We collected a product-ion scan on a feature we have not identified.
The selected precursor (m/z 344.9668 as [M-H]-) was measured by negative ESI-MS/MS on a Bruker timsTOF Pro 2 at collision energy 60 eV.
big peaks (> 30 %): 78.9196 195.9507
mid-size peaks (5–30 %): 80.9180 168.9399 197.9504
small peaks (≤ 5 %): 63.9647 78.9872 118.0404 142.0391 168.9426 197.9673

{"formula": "C10H11BrN4O3S", "groups": "amide, nitrile, sulfonamide, pyridine, aryl bromide", "smiles": "c1(NC(=O)CN(C)S(C)(=O)=O)ccc(Br)c(C#N)n1"}
